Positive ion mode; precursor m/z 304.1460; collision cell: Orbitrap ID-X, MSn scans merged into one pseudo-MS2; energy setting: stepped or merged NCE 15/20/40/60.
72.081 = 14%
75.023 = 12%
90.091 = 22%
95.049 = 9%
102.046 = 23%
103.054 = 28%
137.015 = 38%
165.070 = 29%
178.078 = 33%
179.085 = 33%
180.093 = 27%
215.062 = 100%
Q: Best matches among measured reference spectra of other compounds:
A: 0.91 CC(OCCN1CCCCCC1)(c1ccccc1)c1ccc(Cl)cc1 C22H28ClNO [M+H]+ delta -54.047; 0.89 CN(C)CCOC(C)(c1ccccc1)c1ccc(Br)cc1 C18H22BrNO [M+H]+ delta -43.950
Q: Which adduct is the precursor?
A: [M+H]+
Q: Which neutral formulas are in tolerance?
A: C17H22NO2P (-0.3 ppm), C9H18FN9S (-0.9 ppm), C18H22ClNO (-0.9 ppm), C10H24Cl2FN5 (-1.8 ppm); 14 CHNOPSFCl formulas within 5 ppm
Q: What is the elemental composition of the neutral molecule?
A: C18H22ClNO
Q: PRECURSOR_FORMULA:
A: C18H23ClNO+
Q: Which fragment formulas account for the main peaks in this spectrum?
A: 215.062 C14H12Cl+, 179.085 C14H11+, 178.078 C14H10+, 165.070 C13H9+, 137.015 C8H6Cl+
Q: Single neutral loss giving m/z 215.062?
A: C4H11NO
Q: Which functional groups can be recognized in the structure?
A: tertiary amine, benzene ring, aryl chloride
Q: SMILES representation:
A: C(COC(C)(c1ccccc1)c1ccc(Cl)cc1)N(C)C
Q: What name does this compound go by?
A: Chlorphenoxamine
